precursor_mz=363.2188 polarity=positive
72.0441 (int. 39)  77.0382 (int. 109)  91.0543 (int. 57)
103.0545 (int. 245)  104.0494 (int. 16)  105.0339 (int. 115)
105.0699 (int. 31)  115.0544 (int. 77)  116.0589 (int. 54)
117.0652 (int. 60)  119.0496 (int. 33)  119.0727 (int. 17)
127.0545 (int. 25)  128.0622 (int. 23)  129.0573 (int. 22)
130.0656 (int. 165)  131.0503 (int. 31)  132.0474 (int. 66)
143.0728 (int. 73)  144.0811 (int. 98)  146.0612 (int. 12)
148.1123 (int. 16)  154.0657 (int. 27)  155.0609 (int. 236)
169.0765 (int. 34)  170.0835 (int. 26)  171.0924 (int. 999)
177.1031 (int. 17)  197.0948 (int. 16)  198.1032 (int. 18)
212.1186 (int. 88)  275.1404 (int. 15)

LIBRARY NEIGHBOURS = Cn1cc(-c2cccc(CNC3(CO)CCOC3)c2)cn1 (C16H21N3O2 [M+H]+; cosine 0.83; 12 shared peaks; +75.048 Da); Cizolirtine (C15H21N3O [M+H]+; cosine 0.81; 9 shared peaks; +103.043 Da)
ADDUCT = [M+H]+
NEUTRAL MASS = 362.2107
FORMULA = C22H26N4O
SMILES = CC(NCc1cccc(-c2cnn(C)c2)c1)c1ccc(C(=O)N(C)C)cc1
INSTRUMENT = Bruker timsTOF Pro 2
COLLISION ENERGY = 60 eV
CCS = 185.8
